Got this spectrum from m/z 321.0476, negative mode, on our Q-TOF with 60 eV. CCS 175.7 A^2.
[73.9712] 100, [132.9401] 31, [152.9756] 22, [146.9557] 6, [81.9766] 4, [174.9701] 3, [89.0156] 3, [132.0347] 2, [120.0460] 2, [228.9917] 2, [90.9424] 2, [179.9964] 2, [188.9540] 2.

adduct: [M-H]-
candidate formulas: C15H15ClN2O2S (+1.9 ppm), C21H7FN2O (+2.0 ppm), C8H9F3N8OS (-7.3 ppm); 96 CHNOPSFCl formulas within 10 ppm
formula: C15H15ClN2O2S
fragments: 146.9557 C4H2ClNOS-, 132.9401 C3ClNOS-, 81.9766 C3NS-
rdbe: 9
groups: amide; benzene ring; aryl chloride
smiles: C=CCN(CCc1ccccc1)C(=O)c1snc(O)c1Cl
